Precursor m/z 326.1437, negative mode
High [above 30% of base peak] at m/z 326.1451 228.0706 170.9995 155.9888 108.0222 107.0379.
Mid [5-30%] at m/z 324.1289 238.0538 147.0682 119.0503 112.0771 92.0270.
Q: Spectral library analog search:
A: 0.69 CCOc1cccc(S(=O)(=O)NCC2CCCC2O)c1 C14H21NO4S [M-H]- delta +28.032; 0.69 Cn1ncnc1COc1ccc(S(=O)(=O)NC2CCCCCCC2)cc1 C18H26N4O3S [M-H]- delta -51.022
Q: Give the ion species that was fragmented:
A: [M-H]-
Q: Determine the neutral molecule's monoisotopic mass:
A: 327.1504
Q: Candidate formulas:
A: C16H25NO4S (+1.7 ppm), C11H20F3N5O3 (-2.6 ppm), C13H24ClF2N3O2 (-4.7 ppm), C17H26FNS2 (+5.8 ppm); 35 CHNOPSFCl formulas within 10 ppm
Q: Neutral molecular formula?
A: C16H25NO4S
Q: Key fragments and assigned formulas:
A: 238.0538 C11H12NO3S-; 228.0706 C10H14NO3S-; 170.9995 C6H5NO3S-; 155.9888 C6H4O3S-; 112.0771 C6H10NO-; 92.0270 C6H4O-
Q: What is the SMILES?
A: CC(C)COc1ccc(S(=O)(=O)NC2CCC(CO)C2)cc1
Q: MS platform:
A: Bruker timsTOF Pro 2
Q: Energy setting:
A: 40 eV
Q: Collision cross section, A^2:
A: 186.2
